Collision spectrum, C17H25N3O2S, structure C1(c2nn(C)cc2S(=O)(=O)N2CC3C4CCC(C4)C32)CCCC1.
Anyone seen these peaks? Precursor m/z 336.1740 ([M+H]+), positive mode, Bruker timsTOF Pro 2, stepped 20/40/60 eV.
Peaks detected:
{"peakList": [[80.050, 0.056], [109.076, 0.426], [122.093, 0.070], [133.077, 0.054], [136.022, 0.043], [141.049, 0.116], [145.007, 0.080], [148.022, 0.056], [151.033, 0.118], [153.049, 0.087], [177.049, 0.097], [195.059, 0.042], [213.070, 0.190], [230.096, 0.077], [242.096, 0.281], [336.175, 1.000]]}
